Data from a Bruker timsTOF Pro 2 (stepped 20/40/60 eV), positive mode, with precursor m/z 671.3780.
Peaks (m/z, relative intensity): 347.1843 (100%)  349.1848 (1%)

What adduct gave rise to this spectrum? [2M+Na]+. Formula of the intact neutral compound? C19H24N4O.
